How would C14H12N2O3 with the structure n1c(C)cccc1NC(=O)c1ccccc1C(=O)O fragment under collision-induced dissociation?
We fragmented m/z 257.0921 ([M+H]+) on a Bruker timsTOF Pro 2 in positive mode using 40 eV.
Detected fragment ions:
peaks = [(65.039, 6), (92.050, 56, "C6H6N+"), (93.034, 19, "C6H5O+"), (102.034, 7, "C7H4N+"), (109.077, 26, "C6H9N2+"), (121.030, 39, "C7H5O2+"), (130.030, 32, "C8H4NO+"), (149.024, 100, "C8H5O3+"), (239.082, 12, "C14H11N2O2+")]
